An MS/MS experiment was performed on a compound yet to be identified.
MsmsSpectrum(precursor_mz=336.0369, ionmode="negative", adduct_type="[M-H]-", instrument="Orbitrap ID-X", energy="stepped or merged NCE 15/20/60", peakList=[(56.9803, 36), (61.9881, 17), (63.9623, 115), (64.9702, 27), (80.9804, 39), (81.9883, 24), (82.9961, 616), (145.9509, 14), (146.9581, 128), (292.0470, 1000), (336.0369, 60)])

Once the [M-H]- adduct is accounted for, M = 336.0369 + 1.0073 = 337.0442 Da.
5 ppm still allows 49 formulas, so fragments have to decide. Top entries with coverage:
C15H15NO4S2 -0.2 ppm, 100%
C9H16N5O3PS2 +2.8 ppm, 100%
C12H16FNO5S2 -3.6 ppm, 100%
C10H15F4NO3S2 +3.6 ppm, 100%
Parsimony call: C15H15NO4S2 (-0.2 ppm, RDBE 9) beats C9H16N5O3PS2, which covers the fragments equally but needs more heteroatom kinds.
Going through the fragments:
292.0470 C14H14NO2S2-, loss of carbon dioxide (CO2)
146.9581 C4H3O2S2-, loss of C11H11NO2
82.9961 C4H3S-, loss of C11H11NO4S
80.9804 C4HS-, loss of C11H13NO4S
63.9623 O2S-, loss of C15H14NO2S
Product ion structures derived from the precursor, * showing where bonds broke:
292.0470 *c1cc(S(=O)(=O)N(Cc2ccccc2)C2CC2)cs1
146.9581 *c1cc(S(*)(=O)=O)cs1
82.9961 *c1csc(*)c1
80.9804 *c1csc(*)c1
Everything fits O=C(O)c1cc(S(=O)(=O)N(Cc2ccccc2)C2CC2)cs1, a C15H15NO4S2 molecule.
